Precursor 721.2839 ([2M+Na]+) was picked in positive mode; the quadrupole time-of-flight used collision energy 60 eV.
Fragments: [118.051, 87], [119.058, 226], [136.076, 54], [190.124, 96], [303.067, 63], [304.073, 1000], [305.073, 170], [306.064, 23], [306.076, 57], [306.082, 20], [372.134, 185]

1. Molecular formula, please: C17H23N3O3S
2. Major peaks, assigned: 304.073 C12H15N3NaO3S+, 190.124 C12H16NO+, 119.058 C5H8N2Na+
3. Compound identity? N-(1-cyclopropylethyl)-N-(4-methoxyphenyl)-1,2-dimethyl-1H-imidazole-4-sulfonamide
4. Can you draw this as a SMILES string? COc1ccc(N(C(C)C2CC2)S(=O)(=O)c2cn(C)c(C)n2)cc1
